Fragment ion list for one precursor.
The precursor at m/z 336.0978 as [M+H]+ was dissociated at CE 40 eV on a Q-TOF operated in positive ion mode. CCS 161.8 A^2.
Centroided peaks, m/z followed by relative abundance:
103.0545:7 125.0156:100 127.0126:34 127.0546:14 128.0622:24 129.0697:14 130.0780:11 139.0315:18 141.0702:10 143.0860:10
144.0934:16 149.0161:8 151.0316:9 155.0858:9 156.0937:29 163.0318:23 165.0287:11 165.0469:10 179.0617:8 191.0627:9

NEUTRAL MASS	335.0900
PRECURSOR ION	C15H18ClF3NO2+
FRAGMENTS	156.0937 C12H12+; 128.0622 C10H8+; 125.0156 C7H6Cl+
FORMULA	C15H17ClF3NO2
RDBE	6
SMILES	O=C(CC(F)(F)F)NCC1(c2ccccc2Cl)CCOCC1
